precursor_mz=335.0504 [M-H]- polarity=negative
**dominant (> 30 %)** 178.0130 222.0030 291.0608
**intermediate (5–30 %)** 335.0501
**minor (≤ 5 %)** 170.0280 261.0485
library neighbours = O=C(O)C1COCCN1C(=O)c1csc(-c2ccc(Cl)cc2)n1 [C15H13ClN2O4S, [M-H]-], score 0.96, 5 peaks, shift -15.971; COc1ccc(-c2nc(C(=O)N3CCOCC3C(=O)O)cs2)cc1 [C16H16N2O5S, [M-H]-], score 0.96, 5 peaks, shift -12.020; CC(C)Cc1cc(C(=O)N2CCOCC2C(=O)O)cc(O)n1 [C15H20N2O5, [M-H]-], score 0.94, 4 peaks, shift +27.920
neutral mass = 336.0580
formula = C15H13FN2O4S
precursor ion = C15H12FN2O4S-
neutral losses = CO2 (carbon dioxide) to 291.0608
smiles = O=C(O)C1COCCN1C(=O)c1csc(-c2ccc(F)cc2)n1
instrument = Bruker timsTOF Pro 2
collision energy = 20 eV
ccs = 180.8
